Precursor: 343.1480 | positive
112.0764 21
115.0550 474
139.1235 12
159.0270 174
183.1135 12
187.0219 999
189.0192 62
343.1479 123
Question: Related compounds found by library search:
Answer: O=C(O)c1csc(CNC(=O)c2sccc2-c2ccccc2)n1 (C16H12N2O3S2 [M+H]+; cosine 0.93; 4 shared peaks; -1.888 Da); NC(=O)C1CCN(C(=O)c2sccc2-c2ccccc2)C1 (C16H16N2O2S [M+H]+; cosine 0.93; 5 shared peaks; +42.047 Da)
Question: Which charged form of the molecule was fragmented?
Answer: [M+H]+
Question: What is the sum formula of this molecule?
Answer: C19H22N2O2S
Question: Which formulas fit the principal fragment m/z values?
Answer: 187.0219 C11H7OS+, 159.0270 C10H7S+
Question: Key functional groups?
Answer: amide, benzene ring, piperidine, thiophene
Question: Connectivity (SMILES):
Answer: CCNC(=O)C1CCN(C(=O)c2sccc2-c2ccccc2)CC1
Question: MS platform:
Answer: Bruker timsTOF Pro 2
Question: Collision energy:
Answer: stepped 20/40/60 eV
Question: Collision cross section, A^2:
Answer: 179.5
